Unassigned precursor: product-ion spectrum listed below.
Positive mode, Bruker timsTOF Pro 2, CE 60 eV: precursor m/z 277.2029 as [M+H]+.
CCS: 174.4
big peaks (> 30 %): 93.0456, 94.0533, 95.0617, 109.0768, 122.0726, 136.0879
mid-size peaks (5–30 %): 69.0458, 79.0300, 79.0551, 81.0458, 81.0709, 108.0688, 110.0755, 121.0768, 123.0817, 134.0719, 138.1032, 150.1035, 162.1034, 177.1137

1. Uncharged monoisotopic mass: 276.1950
2. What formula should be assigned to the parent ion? C15H25N4O+
3. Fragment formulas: 136.0879 C7H10N3+; 109.0768 C6H9N2+; 95.0617 C5H7N2+
4. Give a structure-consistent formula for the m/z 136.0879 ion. C7H10N3+
5. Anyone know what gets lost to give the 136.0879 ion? C8H15NO
6. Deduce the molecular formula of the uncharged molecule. C15H24N4O
7. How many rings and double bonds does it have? 6
8. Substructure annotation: tertiary amine, piperazine, pyrimidine
9. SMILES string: Cc1nccc(N2CCN(CCC3CCCO3)CC2)n1
